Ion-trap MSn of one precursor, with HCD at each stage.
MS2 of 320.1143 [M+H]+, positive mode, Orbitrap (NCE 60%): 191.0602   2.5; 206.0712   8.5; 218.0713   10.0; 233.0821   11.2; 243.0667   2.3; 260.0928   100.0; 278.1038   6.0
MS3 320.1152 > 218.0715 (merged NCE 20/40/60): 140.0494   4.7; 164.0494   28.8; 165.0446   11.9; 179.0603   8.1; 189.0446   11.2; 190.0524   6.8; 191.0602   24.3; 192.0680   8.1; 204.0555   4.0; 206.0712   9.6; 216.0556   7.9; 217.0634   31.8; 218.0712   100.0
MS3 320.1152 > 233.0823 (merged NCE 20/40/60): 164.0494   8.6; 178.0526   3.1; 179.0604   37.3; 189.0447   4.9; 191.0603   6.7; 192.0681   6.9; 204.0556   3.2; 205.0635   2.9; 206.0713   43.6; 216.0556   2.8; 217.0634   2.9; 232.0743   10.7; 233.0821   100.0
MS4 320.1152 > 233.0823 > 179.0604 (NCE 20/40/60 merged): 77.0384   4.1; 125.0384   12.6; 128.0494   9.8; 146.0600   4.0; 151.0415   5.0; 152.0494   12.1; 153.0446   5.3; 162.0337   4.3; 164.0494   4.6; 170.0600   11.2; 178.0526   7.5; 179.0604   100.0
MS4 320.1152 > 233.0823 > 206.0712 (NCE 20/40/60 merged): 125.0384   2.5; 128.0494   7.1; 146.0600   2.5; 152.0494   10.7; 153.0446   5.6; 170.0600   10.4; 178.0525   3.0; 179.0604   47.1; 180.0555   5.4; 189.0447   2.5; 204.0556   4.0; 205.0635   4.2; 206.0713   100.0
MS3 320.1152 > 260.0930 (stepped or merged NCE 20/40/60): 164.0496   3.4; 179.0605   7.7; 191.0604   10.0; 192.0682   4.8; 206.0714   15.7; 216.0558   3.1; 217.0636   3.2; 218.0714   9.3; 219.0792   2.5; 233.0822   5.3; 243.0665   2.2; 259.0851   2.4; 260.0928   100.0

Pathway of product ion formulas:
C17H14N5O2+ -(C2H4O2)-> C15H10N5+
Formula	C17H13N5O2
Smiles	COC(=O)c1cc2c([nH]c3ccccc32)c(-c2ccnc(N)n2)n1
